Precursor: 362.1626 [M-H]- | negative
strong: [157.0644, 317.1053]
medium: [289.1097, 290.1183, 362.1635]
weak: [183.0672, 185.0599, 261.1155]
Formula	C20H21N5O2
Neutral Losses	C2H7N (dimethylamine or ethylamine) to 317.1053
Groups	amide, benzene ring
Smiles	Cc1nnc(-c2ccc(C(=O)Nc3ccc(CC(=O)N(C)C)cc3)cc2)[nH]1
Instrument	Bruker timsTOF Pro 2
Collision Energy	40 eV
Ccs	203.0
